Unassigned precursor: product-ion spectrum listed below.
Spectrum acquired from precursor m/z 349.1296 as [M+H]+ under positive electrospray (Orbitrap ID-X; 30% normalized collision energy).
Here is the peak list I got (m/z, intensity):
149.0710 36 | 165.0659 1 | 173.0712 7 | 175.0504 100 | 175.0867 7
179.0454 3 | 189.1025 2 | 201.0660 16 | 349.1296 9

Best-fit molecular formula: C19H16N4O3. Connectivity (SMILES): Cc1ccc(NC(=O)c2ccc3[nH]c(=O)n(C)c3c2)cc1-c1ncco1.
